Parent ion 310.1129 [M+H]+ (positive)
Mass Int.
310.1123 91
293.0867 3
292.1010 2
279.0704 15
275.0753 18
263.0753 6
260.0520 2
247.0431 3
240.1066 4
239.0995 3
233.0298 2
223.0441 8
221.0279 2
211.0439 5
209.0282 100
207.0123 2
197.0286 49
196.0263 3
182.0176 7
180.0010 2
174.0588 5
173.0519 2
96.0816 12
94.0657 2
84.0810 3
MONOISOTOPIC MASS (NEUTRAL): 309.1044. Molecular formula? C15H17ClFN3O. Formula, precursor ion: C15H18ClFN3O+. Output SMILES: NCC1(O)CCN(c2ccnc3cc(F)c(Cl)cc23)CC1. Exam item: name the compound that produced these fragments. 4-(aminomethyl)-1-(6-chloro-7-fluoroquinolin-4-yl)piperidin-4-ol. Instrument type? Bruker timsTOF Pro 2. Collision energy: 40 eV.
